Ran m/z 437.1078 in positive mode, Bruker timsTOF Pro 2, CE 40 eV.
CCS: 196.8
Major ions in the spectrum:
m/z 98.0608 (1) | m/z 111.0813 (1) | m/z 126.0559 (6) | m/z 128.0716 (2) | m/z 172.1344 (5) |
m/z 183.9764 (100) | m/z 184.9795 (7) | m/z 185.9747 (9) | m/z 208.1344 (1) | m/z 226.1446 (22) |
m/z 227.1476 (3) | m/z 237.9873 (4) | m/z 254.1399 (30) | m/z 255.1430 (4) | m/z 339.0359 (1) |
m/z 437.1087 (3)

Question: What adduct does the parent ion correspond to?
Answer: [M+H]+
Question: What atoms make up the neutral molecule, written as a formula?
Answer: C20H25BrN2O4
Question: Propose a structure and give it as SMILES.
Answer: O=C(C1CC(=O)N(c2cccc(Br)c2)C1)N1CCOCC2(CCOCC2)C1
